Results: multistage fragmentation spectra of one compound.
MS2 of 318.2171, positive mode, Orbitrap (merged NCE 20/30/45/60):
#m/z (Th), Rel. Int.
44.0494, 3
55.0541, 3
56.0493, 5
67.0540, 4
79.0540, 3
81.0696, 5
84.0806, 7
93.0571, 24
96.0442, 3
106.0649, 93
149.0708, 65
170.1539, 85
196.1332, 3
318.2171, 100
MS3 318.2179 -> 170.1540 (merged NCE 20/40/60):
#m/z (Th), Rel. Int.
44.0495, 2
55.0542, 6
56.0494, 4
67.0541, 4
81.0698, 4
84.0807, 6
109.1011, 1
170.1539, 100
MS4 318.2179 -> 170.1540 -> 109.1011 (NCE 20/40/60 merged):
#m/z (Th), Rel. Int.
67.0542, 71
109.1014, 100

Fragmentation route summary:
C18H28N3O2+ -(C8H8N2O)-> C10H20NO+ -(C2H7NO)-> C8H13+
{"adduct": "[M+H]+", "formula": "C18H27N3O2", "smiles": "O=C(NCCc1cccnc1)N1CCC(C2CCOCC2)CC1"}
